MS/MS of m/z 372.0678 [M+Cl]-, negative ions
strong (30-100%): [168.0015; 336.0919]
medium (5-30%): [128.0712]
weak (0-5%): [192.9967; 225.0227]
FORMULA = C16H17ClFN3O2
PRECURSOR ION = C16H17Cl2FN3O2-
NEUTRAL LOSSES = ClH (hydrogen chloride) to 336.0919
SMILES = CNC(=O)C1CCCCN1C(=O)c1[nH]c2ccc(F)cc2c1Cl
INSTRUMENT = Orbitrap ID-X
COLLISION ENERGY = stepped or merged NCE 15/20/60
